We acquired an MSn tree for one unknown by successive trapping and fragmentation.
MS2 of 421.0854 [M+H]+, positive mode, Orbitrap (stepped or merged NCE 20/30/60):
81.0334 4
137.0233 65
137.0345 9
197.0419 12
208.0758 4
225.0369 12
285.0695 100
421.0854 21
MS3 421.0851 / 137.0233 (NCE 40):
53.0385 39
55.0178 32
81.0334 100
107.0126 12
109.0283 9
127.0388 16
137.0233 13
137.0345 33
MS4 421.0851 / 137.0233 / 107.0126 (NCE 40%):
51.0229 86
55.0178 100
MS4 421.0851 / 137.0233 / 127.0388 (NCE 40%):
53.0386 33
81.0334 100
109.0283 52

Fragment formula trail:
C22H17N2O5S+, minus C15H12N2O2S gives C7H5O3+, minus CH2O gives C6H3O2+
- Based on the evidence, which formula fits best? C22H16N2O5S
- Give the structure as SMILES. O=C(Nc1nc(-c2ccc(O)c(O)c2)c(-c2ccccc2)s1)c1ccc(O)c(O)c1
- Name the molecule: COH29
